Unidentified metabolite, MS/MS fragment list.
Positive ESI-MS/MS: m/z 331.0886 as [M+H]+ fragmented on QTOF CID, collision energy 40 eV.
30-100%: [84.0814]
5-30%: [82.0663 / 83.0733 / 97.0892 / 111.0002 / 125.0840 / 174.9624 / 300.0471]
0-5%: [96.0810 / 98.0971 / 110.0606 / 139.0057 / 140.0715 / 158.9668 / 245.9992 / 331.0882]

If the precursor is [M+H]+, then M = 331.0886 - 1.0073 = 330.0813 Da.
86 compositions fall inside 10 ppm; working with C14H19ClN2O3S (+2.5 ppm; RDBE 6).
Which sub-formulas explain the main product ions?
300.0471 C13H15ClNO3S+, loss of methylamine (CH5N)
174.9624 C6H4ClO2S+, loss of C8H16N2O
125.0840 C7H11NO+, loss of C7H9ClNO2S
111.0002 C6H4Cl+, loss of C8H16N2O3S
84.0814 C5H10N+, loss of C9H10ClNO3S; tetrahydropyridinium (piperidine type)
Structural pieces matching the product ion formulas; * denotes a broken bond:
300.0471 *C1CCCN(C(=O)CS(=O)(=O)c2ccc(Cl)cc2)C1
174.9624 *S(=O)(=O)c1ccc(Cl)cc1
125.0840 *CC(=O)N1CCCC(*)C1
111.0002 *c1ccc(Cl)cc1
Which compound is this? 2-(4-chlorobenzenesulfonyl)-1-[3-(methylamino)piperidin-1-yl]ethan-1-one, C14H19ClN2O3S, SMILES CNC1CCCN(C(=O)CS(=O)(=O)c2ccc(Cl)cc2)C1.
